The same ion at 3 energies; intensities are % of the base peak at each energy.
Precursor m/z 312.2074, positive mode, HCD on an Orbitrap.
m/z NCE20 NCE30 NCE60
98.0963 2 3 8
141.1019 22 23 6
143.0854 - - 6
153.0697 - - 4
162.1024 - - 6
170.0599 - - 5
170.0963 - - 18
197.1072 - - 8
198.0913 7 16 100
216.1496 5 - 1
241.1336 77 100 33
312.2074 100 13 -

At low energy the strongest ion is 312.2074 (C19H26N3O+), but at high energy 198.0913 (C13H12NO+) outgrows it.
1. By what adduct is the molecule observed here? [M+H]+
2. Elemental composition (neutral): C19H25N3O
3. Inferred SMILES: CCn1cc(-c2ccccc2)cc1C(=O)NCCN1CCCC1
4. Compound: 1-ETHYL-4-PHENYL-N-[2-(PYRROLIDIN-1-YL)ETHYL]-1H-PYRROLE-2-CARBOXAMIDE
